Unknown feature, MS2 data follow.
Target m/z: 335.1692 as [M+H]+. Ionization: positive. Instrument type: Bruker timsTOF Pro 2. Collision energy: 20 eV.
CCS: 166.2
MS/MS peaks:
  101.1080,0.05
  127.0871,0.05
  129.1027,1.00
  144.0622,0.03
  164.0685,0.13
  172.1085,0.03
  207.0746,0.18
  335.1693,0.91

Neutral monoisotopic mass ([M+H]+): 335.1692 - 1.0073 = 334.1619 Da
37 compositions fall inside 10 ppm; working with C14H21F3N4O2 (+0.8 ppm; RDBE 5).
Fragments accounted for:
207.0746 C8H10F3N2O+, loss of C6H12N2O
172.1085 C7H14N3O2+, loss of C7H8F3N
164.0685 C7H9F3N+, loss of C7H13N3O2
144.0622 C7H8F2N+, loss of C7H14FN3O2
129.1027 C6H13N2O+, loss of C8H9F3N2O
127.0871 C6H11N2O+, loss of C8H11F3N2O
101.1080 C5H13N2+, loss of C9H9F3N2O2
Match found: C14H21F3N4O2 / C12(C(F)(F)F)CNCC1(CNC(=O)N1CCN(CC)C(=O)C1)C2
Stereo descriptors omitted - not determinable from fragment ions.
